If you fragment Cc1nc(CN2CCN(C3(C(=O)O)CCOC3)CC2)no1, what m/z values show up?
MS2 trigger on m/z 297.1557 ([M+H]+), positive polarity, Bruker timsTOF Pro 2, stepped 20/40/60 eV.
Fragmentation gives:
[98.0843,100%] <C5H10N2+>; [213.1240,71%] <C10H17N2O3+>; [297.1567,35%] <C13H21N4O4+>; [83.0602,15%] <C4H7N2+>
[97.0766,14%] <C5H9N2+>; [251.1502,9%] <C12H19N4O2+>; [167.1180,3%] <C9H15N2O+>; [70.0651,3%] <C4H8N+>
[197.0930,2%] <C9H13N2O3+>
